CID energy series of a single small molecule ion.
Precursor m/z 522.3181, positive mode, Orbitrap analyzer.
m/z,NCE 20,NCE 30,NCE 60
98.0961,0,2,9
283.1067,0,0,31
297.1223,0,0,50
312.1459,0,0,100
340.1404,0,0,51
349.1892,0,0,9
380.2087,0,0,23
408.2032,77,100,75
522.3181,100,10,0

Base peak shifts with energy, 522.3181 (C28H40N7O3+) first, then 312.1459 (C16H18N5O2+) at the top of the ramp.
1. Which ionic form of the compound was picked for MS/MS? [M+H]+
2. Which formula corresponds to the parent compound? C28H39N7O3
3. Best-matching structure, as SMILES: N1(C)CCC(NC(=O)c2ccc(Nc3ncc4c(n3)N(C3CCCC3)C(CC)C(=O)N4C)c(OC)c2)CC1
